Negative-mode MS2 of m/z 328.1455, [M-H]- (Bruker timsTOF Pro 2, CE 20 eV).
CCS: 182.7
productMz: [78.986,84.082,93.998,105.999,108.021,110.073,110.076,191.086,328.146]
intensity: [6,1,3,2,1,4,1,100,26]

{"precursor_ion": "C13H22N5O3S-", "formula": "C13H23N5O3S", "smiles": "CCn1cc(NC(=O)N(C)C2CCN(S(C)(=O)=O)CC2)cn1", "name": "3-(1-ethyl-1H-pyrazol-4-yl)-1-(1-methanesulfonylpiperidin-4-yl)-1-methylurea"}
